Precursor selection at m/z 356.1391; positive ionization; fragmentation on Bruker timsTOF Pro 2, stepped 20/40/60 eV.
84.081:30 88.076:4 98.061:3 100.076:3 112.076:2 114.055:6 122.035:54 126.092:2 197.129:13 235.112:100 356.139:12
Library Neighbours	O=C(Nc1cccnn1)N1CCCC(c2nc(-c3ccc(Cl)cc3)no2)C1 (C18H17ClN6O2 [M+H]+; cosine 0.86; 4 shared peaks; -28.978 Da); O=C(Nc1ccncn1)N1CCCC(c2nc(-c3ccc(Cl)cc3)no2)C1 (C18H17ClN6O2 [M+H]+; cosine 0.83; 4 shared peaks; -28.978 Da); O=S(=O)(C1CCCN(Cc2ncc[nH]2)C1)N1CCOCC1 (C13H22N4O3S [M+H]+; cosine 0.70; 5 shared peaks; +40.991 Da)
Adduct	[M+H]+
Candidate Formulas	C14H21N5O4S (+1.1 ppm), C12H18FN9OS (-5.9 ppm), C14H26FNO4S2 (+8.7 ppm); 72 CHNOPSFCl formulas within 10 ppm
Formula	C14H21N5O4S
Diagnostic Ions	84.081 = tetrahydropyridinium (piperidine type)
Groups	sulfonamide; urea; piperidine; morpholine
Smiles	n1ccc(NC(=O)N2CCCC(S(=O)(=O)N3CCOCC3)C2)cn1
